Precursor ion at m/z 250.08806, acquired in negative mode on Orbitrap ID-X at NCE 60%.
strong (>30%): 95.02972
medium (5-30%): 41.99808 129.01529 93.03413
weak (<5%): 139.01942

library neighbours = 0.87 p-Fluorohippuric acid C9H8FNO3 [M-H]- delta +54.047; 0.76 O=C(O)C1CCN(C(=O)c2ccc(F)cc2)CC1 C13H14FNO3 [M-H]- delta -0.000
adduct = [M-H]-
formula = C13H14FNO3
fragments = 95.02972 C6H4F-, 93.03413 C6H5O-, 41.99808 CNO-
diagnostic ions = 41.99808 = cyanate
smiles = O=C(O)C1CCCN(C(=O)c2ccc(F)cc2)C1
